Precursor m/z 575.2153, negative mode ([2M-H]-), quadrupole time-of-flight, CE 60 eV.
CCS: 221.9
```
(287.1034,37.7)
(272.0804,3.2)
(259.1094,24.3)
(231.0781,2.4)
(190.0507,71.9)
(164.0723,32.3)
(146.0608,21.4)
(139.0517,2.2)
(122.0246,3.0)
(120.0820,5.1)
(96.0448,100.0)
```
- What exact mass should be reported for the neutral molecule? 288.1110
- Assigned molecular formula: C15H16N2O4
- Which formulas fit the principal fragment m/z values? 287.1034 C15H15N2O4-; 259.1094 C14H15N2O3-; 190.0507 C10H8NO3-; 164.0723 C9H10NO2-; 96.0448 C5H6NO-
- Please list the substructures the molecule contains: carboxylic acid; amide; benzene ring
- Exam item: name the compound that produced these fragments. 3-[3-(5-ethyl-1,3-oxazole-4-amido)phenyl]propanoic acid
- 2D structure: CCc1ocnc1C(=O)Nc1cccc(CCC(=O)O)c1
